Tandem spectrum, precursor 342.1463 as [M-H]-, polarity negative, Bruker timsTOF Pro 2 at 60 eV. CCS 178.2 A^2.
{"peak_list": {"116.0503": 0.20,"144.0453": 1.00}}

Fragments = 144.0453 C9H6NO-, 116.0503 C8H6N-
Formula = C18H21N3O4
Rdbe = 10
Smiles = O(C)CC1(C(=O)NC)CCCN1C(=O)c1cc2ccccc2c(=O)[nH]1
